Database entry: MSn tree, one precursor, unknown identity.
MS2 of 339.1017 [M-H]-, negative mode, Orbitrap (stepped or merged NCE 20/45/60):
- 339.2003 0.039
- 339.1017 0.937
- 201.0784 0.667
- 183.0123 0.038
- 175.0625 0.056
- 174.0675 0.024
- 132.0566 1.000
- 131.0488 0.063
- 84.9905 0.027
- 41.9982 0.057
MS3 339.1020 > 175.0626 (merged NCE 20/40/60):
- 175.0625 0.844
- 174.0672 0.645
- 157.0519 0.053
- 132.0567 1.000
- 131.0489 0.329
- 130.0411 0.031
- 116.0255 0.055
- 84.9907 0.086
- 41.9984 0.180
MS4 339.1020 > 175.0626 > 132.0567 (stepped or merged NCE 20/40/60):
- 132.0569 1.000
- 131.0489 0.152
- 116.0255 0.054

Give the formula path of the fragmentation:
C18H16ClN4O- -(C10H9Cl)-> C8H7N4O- -(CHNO)-> C7H6N3-
Q: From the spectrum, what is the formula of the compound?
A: C18H17ClN4O
Q: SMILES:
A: Cc1nc2nccc(C(=O)NC3CC(c4ccc(Cl)cc4)C3)c2[nH]1
